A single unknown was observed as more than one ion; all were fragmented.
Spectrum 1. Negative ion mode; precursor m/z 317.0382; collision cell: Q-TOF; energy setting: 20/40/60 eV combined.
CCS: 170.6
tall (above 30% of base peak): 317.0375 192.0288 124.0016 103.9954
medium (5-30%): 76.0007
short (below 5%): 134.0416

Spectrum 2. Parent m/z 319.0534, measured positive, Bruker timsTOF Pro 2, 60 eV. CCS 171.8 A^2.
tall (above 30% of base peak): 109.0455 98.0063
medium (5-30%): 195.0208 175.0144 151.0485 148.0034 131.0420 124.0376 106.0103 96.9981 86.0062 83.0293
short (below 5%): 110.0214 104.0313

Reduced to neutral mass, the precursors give 318.0455 from 317.0382 as [M-H]-, 318.0461 from 319.0534 as [M+H]+.
1. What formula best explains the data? C13H10F4N2OS
2. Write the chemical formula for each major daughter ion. from the [M-H]- precursor, 192.0288 C10H7FNS-, 124.0016 C3HF3NO-, 103.9954 C3F2NO-, 76.0007 C2F2N-
3. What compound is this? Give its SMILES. O=C(NCC(F)(F)F)c1cnc(Cc2ccc(F)cc2)s1
